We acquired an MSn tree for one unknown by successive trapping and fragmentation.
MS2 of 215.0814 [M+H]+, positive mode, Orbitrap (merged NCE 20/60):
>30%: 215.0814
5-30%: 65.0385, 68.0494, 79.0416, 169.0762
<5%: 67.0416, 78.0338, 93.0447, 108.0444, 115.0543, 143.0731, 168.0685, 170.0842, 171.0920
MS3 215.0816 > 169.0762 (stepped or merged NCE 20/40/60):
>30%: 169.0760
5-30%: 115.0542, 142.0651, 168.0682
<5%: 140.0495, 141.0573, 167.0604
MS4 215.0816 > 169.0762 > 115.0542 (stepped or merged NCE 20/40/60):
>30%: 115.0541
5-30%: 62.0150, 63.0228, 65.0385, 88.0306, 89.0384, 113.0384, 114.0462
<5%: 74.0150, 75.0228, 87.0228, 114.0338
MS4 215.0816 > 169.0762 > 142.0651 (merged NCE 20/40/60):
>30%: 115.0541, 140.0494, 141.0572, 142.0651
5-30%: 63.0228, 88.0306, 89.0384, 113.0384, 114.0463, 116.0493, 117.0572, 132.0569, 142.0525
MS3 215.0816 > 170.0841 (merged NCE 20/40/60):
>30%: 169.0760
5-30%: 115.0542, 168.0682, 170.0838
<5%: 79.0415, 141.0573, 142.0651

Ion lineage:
C12H11N2O2+ -(CH2O2)-> C11H9N2+ -(C2H2N2)-> C9H7+
C12H11N2O2+ -(CH2O2)-> C11H9N2+ -(CHN)-> C10H8N+
C12H11N2O2+ -(CHO2)-> C11H10N2+
{"formula": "C12H10N2O2", "smiles": "O=C(O)c1ccc(Nc2cccnc2)cc1"}
